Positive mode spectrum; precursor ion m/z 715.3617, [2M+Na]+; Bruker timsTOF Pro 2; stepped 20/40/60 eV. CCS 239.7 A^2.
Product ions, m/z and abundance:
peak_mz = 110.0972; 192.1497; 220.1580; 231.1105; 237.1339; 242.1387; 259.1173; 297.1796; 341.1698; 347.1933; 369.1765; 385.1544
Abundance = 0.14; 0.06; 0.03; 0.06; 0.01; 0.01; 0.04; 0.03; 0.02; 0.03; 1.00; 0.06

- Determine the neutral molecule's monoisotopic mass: 346.1866
- Write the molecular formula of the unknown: C15H22N8O2
- Calculated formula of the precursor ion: C30H44N16NaO4+
- Fragment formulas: 369.1765 C15H22N8NaO2+, 259.1173 C11H16N4NaO2+, 110.0972 C7H12N+
- SMILES: C(=O)(OC)c1cn(C2CCCN(C(C)c3nnnn3C3CC3)C2)nn1
